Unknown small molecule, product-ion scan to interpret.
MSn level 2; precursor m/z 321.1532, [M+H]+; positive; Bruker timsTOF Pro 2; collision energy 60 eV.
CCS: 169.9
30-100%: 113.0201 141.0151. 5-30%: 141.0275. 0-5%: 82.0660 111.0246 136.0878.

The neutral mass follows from [M+H]+ as 321.1532 - 1.0073 = 320.1459 Da.
Accurate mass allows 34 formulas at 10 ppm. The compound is C16H18F2N4O (+3.3 ppm, 9 rings plus double bonds).
Explaining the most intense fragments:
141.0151 C7H3F2O+, loss of C9H16N4
113.0201 C6H3F2+, loss of C10H16N4O
Give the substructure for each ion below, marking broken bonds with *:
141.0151 *C(=O)c1cc(F)ccc1F
113.0201 *c1cc(F)ccc1F
Conclusion: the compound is O=C(c1cc(F)ccc1F)N1CCC(c2nncn2CC)CC1, formula C16H18F2N4O.
